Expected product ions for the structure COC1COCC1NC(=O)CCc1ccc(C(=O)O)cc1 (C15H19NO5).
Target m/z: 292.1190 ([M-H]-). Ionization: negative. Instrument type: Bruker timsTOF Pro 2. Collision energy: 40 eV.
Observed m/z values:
Major (above 30% of base peak): [84.0458 103.0551 131.0503 145.0656]
Moderate (5-30%): [107.0380 133.0658 148.0764 203.0940]
CCS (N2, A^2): 169.1
